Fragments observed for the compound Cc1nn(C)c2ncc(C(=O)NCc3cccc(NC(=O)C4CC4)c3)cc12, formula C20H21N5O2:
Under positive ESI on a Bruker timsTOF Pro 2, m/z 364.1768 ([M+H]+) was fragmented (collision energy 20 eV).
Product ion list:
mz: 174.0666, 364.1769, 174.0916, 296.1508, 346.1659
abundance: 100, 59, 40, 10, 3
Collision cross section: 185.8
